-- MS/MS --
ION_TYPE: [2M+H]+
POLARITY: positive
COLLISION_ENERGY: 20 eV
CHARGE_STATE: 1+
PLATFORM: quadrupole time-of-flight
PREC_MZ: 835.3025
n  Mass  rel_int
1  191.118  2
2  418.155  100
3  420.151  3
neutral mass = 417.1471
formula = C19H23N5O4S
fragments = 418.155 C19H24N5O4S+
smiles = N1(C(=O)Nc2ccc(S(=O)(=O)N(C)C)cn2)CCNC(=O)CC1c1ccccc1
